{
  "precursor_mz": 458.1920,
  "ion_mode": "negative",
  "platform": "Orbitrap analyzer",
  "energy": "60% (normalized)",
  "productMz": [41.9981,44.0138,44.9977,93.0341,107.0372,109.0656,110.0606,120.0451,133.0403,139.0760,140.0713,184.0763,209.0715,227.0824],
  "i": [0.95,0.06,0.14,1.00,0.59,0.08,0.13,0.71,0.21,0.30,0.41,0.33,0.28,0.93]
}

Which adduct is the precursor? [M+HCOO]-. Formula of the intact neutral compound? C22H27N3O5. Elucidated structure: NC(=O)c1ccccc1Oc1ccc(NC(=O)NC(CCO)C2CCOCC2)cc1.
